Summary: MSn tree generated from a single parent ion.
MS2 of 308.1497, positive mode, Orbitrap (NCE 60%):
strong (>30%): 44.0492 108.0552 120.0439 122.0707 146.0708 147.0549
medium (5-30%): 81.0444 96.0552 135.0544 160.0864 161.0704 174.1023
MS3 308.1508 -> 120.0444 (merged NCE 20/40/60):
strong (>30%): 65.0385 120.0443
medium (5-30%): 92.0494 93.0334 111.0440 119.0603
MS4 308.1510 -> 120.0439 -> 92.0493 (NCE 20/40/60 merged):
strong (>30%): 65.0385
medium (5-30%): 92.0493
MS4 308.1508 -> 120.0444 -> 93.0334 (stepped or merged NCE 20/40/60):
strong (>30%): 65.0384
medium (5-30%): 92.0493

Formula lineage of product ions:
C17H18N5O+ -(C10H12N4)-> C7H6NO+ -(CO)-> C6H6N+
C17H18N5O+ -(C10H12N4)-> C7H6NO+ -(CHN)-> C6H5O+
ADDUCT: [M+H]+
FORMULA: C17H17N5O
SMILES: c1cnc(N2CC3CN(c4nc5ccccc5o4)CC3C2)nc1
NAME: 2-[5-(pyrimidin-2-yl)-octahydropyrrolo[3,4-c]pyrrol-2-yl]-1,3-benzoxazole
